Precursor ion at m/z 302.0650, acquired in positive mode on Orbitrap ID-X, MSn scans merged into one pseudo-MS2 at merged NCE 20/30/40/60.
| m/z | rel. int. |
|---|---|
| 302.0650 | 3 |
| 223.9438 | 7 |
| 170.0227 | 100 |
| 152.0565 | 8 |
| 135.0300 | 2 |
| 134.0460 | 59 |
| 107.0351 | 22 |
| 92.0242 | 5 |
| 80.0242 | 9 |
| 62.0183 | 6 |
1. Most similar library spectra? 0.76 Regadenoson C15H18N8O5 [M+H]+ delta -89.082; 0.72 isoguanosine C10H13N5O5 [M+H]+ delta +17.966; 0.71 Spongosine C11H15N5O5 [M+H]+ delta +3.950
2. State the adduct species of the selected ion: [M+H]+
3. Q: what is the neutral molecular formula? C10H12ClN5O4
4. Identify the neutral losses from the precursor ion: C5H8O4 (an anhydropentose) to 170.0227
5. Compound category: Nucleosides, nucleotides, and analogues > Purine nucleosides
6. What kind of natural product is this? Carbohydrates / Nucleosides
7. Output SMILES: Nc1nc(Cl)nc2c1ncn2C1OC(CO)C(O)C1O
8. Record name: 2-Chloroadenosine
